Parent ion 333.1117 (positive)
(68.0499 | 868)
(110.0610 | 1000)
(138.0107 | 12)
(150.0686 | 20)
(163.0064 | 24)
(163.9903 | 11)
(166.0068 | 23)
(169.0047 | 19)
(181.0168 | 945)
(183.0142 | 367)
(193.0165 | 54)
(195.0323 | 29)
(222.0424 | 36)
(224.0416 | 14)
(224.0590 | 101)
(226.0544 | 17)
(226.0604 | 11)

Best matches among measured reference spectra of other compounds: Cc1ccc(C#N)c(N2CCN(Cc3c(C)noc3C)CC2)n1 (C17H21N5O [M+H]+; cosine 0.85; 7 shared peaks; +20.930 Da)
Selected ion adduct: [M+H]+
So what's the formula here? C16H17ClN4O2
What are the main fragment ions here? 224.0590 C10H11ClN3O+; 222.0424 C10H9ClN3O+; 193.0165 C9H6ClN2O+; 181.0168 C8H6ClN2O+; 110.0610 C6H8NO+; 68.0499 C4H6N+
Which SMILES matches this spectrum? Cc1noc(C)c1CN(C)Cc1nc2ccc(Cl)cc2c(=O)[nH]1
Which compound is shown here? 6-chloro-2-({[(3,5-dimethyl-1,2-oxazol-4-yl)methyl](methyl)amino}methyl)-3,4-dihydroquinazolin-4-one
Instrument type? Bruker timsTOF Pro 2
Energy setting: 40 eV
Collision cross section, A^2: 176.9
